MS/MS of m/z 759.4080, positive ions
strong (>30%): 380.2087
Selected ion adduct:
[2M+H]+
Elemental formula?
C21H25N5O2
MS2 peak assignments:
380.2087 C21H26N5O2+
MS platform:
Bruker timsTOF Pro 2
Energy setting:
20 eV
Collision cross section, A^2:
273.6
